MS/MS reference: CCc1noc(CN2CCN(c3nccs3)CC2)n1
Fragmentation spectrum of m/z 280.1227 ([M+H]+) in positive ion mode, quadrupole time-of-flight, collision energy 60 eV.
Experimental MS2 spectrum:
Mass                  relative abundance    annotation
67.0418               12                    C4H5N+
80.0499               23                    C5H6N+
81.0445               9                     C4H5N2+
82.0656               27                    C5H8N+
86.0059               15                    C3H4NS+
100.0221              56
101.0173              24                    C3H5N2S+
111.0016              26                    C4H3N2S+
113.0171              18                    C4H5N2S+
125.0172              18                    C5H5N2S+
126.0376              6                     C6H8NS+
127.0332              100                   C5H7N2S+
138.0251              8                     C6H6N2S+
139.0332              12                    C6H7N2S+
152.0286              6                     C6H6N3S+
153.0486              40                    C7H9N2S+
